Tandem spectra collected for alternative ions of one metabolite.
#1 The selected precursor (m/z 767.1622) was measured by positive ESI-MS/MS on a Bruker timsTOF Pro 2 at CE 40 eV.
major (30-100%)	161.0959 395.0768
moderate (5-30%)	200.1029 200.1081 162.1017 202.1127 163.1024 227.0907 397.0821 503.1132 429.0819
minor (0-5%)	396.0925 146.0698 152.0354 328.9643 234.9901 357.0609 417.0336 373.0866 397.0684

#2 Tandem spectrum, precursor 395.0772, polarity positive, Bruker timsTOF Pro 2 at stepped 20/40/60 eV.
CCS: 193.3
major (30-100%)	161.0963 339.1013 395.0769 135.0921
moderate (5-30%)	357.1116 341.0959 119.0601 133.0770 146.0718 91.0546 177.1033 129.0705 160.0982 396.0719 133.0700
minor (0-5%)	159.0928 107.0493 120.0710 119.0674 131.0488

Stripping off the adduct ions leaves 372.0865 from 767.1622 as [2M+Na]+, 372.0880 from 395.0772 as [M+Na]+.
Formula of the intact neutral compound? C15H15F3N4O2S. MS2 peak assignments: from the [M+Na]+ precursor, 161.0963 C11H13O+; 160.0982 C8H13N2Na+; 135.0921 C8H11N2+; 107.0493 C7H7O+; 91.0546 C7H7+. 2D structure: COc1ccc(C(NC(=O)Nc2nnc(C(F)(F)F)s2)C2CC2)cc1.
